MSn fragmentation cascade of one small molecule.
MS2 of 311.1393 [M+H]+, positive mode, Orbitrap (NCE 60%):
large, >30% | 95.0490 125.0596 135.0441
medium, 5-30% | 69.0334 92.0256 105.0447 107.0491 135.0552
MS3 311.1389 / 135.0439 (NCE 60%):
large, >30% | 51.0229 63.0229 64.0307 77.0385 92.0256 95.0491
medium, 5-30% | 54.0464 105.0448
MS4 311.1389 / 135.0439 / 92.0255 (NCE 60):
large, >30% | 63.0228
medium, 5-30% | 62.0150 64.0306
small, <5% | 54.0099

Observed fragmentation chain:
C18H19N2O3+, minus C10H12N2O gives C8H7O2+, minus C2H3O gives C6H4O+
Formula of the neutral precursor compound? C18H18N2O3. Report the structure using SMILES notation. COc1cccc(C(=O)N2c3ccccc3NC(=O)CC2C)c1.
